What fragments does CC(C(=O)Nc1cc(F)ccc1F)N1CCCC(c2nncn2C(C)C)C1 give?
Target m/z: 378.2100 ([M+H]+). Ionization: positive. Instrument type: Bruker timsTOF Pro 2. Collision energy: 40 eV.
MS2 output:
96.0559 6 C4H6N3+
110.0970 21 C7H12N+
122.0717 13 C6H8N3+
124.0873 3 C6H10N3+
138.1032 19
164.1186 37 C9H14N3+
179.1295 97 C9H15N4+
221.1765 100 C12H21N4+
CCS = 191.9
